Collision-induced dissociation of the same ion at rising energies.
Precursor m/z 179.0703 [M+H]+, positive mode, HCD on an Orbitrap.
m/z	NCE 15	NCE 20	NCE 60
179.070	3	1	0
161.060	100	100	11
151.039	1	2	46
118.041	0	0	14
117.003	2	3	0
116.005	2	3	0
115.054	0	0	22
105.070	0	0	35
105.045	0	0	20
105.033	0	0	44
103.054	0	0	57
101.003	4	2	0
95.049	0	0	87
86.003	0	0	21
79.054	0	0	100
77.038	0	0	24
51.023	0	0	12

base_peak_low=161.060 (C10H9O2+); base_peak_high=79.054 (C6H7+)
Suggest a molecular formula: C10H10O3
Give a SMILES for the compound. CC1Cc2cccc(C(=O)O)c2O1
